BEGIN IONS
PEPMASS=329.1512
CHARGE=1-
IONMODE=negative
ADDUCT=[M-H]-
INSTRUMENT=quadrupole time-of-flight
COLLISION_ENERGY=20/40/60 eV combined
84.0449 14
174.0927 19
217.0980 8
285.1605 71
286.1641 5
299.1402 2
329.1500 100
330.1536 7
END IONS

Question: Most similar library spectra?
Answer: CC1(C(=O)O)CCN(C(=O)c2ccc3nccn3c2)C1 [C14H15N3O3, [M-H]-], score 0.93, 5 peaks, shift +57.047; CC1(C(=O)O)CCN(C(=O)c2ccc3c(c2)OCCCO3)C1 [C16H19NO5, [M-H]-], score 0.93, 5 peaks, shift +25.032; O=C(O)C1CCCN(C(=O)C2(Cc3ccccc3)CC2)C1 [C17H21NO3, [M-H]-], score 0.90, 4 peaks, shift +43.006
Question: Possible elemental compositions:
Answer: C18H22N2O4 (+1.6 ppm), C16H19FN6O (-5.9 ppm), C18H25ClF2O (+6.9 ppm), C14H28ClFO5 (-7.4 ppm), C12H27ClN2O6 (+8.2 ppm); 47 CHNOPSFCl formulas within 10 ppm
Question: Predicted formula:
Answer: C18H22N2O4
Question: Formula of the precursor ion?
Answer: C18H21N2O4-
Question: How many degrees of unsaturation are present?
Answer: 9
Question: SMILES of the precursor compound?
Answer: CC1(C(=O)O)CCN(C(=O)c2ccc(CN3CCCC3=O)cc2)C1
